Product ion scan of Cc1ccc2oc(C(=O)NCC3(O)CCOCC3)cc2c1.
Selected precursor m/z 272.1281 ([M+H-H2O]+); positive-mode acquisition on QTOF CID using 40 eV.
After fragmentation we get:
159.045|100%,103.055|23%,97.066|7%,105.070|3%,77.040|2%
CCS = 170.4
